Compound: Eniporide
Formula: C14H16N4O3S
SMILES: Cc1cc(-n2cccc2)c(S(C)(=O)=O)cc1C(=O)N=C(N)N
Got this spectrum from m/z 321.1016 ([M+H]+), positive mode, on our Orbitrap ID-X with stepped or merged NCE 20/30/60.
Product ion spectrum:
321.102 138 C14H17N4O3S+
262.054 999 C13H12NO3S+
234.059 45 C12H12NO2S+
219.035 30 C11H9NO2S+
201.025 120 C11H7NOS+
183.068 127
174.038 20 C10H8NS+
173.030 89 C10H7NS+
171.068 50
155.073 333
154.065 140 C11H8N+
143.073 61
